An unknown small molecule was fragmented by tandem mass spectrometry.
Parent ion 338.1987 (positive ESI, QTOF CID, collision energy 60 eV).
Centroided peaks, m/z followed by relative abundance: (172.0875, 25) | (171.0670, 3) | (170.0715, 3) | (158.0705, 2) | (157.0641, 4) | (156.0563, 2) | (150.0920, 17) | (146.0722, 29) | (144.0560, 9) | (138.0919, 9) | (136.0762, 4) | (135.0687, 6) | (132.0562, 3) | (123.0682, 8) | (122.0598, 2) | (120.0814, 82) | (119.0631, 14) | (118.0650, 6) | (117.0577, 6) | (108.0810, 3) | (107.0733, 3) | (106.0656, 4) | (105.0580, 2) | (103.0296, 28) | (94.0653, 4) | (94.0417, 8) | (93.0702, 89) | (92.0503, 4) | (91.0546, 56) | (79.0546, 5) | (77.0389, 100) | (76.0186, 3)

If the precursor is [M+H]+, then M = 338.1987 - 1.0073 = 337.1914 Da.
Filtering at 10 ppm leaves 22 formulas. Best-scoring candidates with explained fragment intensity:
C16H24FN5O2 +0.1 ppm, 95%
C17H28N3O2P -1.5 ppm, 98%
C19H23N5O +3.4 ppm, 97%
C16H27N5OS -6.5 ppm, 95%
Fragment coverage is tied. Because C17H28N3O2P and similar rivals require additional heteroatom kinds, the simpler C19H23N5O is chosen (+3.4 ppm; RDBE 11).
So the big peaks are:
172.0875 C10H10N3+, loss of C9H14N2O
150.0920 C9H12NO+, loss of C10H12N4
146.0722 C8H8N3+, loss of C11H16N2O
144.0560 C8H6N3+, loss of C11H18N2O
138.0919 C8H12NO+, loss of C11H12N4
120.0814 C8H10N+, loss of C11H14N4O
118.0650 C8H8N+, loss of C11H16N4O
103.0296 C6H3N2+, loss of C13H21N3O
91.0546 C7H7+, loss of C12H17N5O
Observed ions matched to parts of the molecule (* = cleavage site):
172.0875 *CCN(CC*)c1ccc(C#N)cn1
150.0920 *Cc1ncc(C)c(OC)c1C
138.0919 *c1ncc(C)c(OC)c1C
120.0814 *Cc1ncc(C)c(*)c1C
Conclusion: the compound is COc1c(C)cnc(CN2CCN(c3ccc(C#N)cn3)CC2)c1C, formula C19H23N5O.
